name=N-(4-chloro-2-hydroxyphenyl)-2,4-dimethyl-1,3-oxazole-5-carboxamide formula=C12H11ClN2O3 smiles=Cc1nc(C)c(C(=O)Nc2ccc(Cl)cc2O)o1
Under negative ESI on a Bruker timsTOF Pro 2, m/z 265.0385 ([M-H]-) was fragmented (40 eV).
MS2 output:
76.020(5%) C5H2N-
96.046(11%) C5H6NO-
132.010(41%) C7H2NO2-
142.007(3%) C6H5ClNO-
151.990(3%) C7H3ClNO-
167.986(100%) C7H3ClNO2-
CCS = 160.0
